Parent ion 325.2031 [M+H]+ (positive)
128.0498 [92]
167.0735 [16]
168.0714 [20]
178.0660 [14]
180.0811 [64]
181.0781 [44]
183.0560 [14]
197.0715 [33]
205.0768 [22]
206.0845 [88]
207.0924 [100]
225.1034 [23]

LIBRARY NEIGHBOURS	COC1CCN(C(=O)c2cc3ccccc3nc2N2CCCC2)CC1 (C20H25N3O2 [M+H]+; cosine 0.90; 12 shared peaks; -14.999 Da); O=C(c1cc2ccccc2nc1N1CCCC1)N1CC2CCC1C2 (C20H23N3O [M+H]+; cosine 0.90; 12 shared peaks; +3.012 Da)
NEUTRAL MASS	324.1950
FORMULA	C19H24N4O
PRECURSOR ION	C19H25N4O+
FRAGMENTS	207.0924 C14H11N2+, 206.0845 C14H10N2+, 128.0498 C9H6N+
RDBE	10
SMILES	O=C(c1cc2ccccc2nc1N1CCCC1)N1CCCNCC1
INSTRUMENT	Bruker timsTOF Pro 2
COLLISION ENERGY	60 eV
CCS	178.1
